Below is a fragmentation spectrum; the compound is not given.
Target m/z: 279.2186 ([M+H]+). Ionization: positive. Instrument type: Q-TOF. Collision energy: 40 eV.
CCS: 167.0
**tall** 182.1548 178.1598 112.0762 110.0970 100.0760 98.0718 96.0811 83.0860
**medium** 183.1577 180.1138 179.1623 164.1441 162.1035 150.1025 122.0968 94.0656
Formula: C15H26N4O
Smiles: CCC=CCCN1CCCC(O)(Cc2nncn2C)C1
